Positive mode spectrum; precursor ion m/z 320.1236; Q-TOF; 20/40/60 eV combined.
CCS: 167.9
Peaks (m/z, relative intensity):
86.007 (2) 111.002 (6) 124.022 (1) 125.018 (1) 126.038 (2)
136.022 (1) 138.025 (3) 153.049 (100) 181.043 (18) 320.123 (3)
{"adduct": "[M+H]+", "neutral_mass": "319.1155", "precursor_ion": "C16H19FN3OS+", "formula": "C16H18FN3OS", "smiles": "CN(Cc1cccc(F)c1)C(=O)C1CCCN1c1nccs1", "name": "N-[(3-fluorophenyl)methyl]-N-methyl-1-(1,3-thiazol-2-yl)pyrrolidine-2-carboxamide"}
